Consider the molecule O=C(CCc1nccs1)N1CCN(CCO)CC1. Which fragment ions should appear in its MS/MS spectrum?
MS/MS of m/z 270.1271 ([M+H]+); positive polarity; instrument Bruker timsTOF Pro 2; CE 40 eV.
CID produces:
98.006 324 C4H4NS+
112.022 783 C5H6NS+
113.108 41 C6H13N2+
131.119 77 C6H15N2O+
140.017 999 C6H6NOS+
142.016 28
CCS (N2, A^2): 163.1
